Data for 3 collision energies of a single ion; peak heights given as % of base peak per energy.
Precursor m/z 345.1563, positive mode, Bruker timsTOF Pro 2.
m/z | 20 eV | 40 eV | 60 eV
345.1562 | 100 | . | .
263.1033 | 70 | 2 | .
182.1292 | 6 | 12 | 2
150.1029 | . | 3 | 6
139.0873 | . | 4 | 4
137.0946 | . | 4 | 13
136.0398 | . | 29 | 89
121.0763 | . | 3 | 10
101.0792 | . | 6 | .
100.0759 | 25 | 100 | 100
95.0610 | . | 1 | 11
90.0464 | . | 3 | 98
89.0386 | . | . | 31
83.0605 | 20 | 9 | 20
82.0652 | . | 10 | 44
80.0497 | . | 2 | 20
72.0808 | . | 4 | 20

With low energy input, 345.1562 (C17H21N4O4+) is the prominent product ion; with high energy input, 100.0759 (C5H10NO+) is.
Adduct	[M+H]+
Fragments	263.1033 C13H15N2O4+, 182.1292 C9H16N3O+, 136.0398 C7H6NO2+, 100.0759 C5H10NO+, 95.0610 C5H7N2+, 90.0464 C7H6+, 89.0386 C7H5+, 83.0605 C4H7N2+
Formula	C17H20N4O4
Smiles	Cn1cc(C2(C)CN(C(=O)Cc3cccc([N+](=O)[O-])c3)CCO2)cn1
